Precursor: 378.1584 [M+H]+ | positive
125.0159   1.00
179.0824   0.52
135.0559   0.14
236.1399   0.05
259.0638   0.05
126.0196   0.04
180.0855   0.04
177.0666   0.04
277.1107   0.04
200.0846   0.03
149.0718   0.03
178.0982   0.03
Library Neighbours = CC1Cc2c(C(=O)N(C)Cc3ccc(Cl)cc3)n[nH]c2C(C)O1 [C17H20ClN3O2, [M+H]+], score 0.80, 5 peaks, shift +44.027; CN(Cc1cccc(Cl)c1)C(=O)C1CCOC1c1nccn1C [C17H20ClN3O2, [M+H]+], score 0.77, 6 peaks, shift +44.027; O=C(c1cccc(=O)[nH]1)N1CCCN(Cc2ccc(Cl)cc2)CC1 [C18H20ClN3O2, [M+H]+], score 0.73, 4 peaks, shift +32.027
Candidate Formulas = C19H24ClN3O3 (+1.3 ppm), C17H26ClF2N3S (+1.9 ppm), C16H28Cl2F3NO (+3.0 ppm), C13H25F2NO9 (+3.7 ppm); 96 CHNOPSFCl formulas within 10 ppm
Formula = C19H24ClN3O3
Fragments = 259.0638 C14H12ClN2O+; 236.1399 C12H18N3O2+; 200.0846 C10H15ClNO+; 179.0824 C9H11N2O2+; 177.0666 C9H9N2O2+; 149.0718 C8H9N2O+; 135.0559 C7H7N2O+; 125.0159 C7H6Cl+
Rdbe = 9
Smiles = CC1Cc2c(C(=O)N(CCCO)Cc3cccc(Cl)c3)n[nH]c2C(C)O1
Instrument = Bruker timsTOF Pro 2
Collision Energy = 40 eV
Ccs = 193.9
